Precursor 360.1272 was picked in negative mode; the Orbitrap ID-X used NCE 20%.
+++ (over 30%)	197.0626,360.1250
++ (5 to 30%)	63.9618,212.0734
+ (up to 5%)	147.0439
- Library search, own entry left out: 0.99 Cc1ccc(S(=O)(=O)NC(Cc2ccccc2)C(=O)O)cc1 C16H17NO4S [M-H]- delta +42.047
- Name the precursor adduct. [M-H]-
- If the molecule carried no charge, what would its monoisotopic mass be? 361.1348
- Suggest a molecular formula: C19H23NO4S
- Precursor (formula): C19H22NO4S-
- Interpreted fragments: 63.9618 O2S-
- Lost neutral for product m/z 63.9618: C19H22NO2
- Deduced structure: Cc1cc(C)c(C)c(S(=O)(=O)NC(Cc2ccccc2)C(=O)O)c1C
